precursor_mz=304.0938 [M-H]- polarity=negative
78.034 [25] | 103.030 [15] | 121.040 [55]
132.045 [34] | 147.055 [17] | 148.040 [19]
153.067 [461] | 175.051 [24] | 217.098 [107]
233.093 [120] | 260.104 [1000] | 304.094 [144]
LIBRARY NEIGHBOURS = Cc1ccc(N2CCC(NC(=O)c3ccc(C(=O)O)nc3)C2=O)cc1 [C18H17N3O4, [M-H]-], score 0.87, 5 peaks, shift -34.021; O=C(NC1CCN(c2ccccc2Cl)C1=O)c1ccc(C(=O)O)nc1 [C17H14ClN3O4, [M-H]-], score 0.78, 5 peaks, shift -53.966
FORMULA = C14H15N3O5
FRAGMENTS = 260.104 C13H14N3O3-, 217.098 C12H13N2O2-, 153.067 C7H9N2O2-, 132.045 C8H6NO-, 121.040 C6H5N2O-
NEUTRAL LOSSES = CO2 (carbon dioxide) to 260.104
RDBE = 9
SMILES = CC(C)N1C(=O)CC(NC(=O)c2ccc(C(=O)O)nc2)C1=O
NAME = 5-{[2,5-dioxo-1-(propan-2-yl)pyrrolidin-3-yl]carbamoyl}pyridine-2-carboxylic acid
INSTRUMENT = Bruker timsTOF Pro 2
COLLISION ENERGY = 20/40/60 eV combined
CCS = 181.4
